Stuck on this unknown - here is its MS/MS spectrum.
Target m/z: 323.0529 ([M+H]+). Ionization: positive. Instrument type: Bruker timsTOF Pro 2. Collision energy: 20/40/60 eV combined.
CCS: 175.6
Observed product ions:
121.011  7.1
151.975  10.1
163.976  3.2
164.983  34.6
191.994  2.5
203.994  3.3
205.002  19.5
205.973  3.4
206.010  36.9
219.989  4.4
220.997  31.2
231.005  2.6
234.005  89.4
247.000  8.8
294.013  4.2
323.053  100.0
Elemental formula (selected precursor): C14H15N2O3S2+. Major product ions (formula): 234.005 C11H8NOS2+, 220.997 C10H7NOS2+, 206.010 C10H8NS2+. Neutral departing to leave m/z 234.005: C3H7NO2. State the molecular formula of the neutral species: C14H14N2O3S2. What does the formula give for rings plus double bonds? 9. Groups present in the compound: amide, benzene ring, thiophene, thiazole. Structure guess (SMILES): CCONC(=O)COc1cc2sc(C)nc2c2sccc12.
